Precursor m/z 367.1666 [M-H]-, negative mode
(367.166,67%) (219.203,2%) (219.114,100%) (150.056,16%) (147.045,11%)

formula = C21H24N2O4
smiles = Cc1c(NC(=O)CCc2ccccc2O)cccc1C(=O)N1CCOCC1
instrument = Bruker timsTOF Pro 2
collision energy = 20 eV
ccs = 191.6
